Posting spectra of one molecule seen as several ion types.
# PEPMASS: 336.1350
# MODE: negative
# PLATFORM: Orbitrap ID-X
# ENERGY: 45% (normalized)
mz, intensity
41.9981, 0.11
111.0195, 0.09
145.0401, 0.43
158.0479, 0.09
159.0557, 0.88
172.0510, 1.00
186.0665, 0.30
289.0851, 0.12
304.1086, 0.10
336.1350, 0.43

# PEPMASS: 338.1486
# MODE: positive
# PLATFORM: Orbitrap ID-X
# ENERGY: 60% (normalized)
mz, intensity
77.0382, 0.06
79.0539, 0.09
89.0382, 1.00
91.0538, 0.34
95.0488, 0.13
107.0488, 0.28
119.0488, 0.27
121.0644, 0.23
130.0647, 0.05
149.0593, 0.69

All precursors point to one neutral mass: 337.1423 from 336.1350 as [M-H]-, 337.1413 from 338.1486 as [M+H]+.
formula	C19H19N3O3
fragments	from the [M+H]+ precursor, 149.0593 C9H9O2+; 119.0488 C8H7O+; 107.0488 C7H7O+; 91.0538 C7H7+; 89.0382 C7H5+
name	3-(methoxymethyl)-N-methyl-N-[(4-oxo-3,4-dihydroquinazolin-2-yl)methyl]benzamide
smiles	COCc1cccc(C(=O)N(C)Cc2nc(=O)c3ccccc3[nH]2)c1
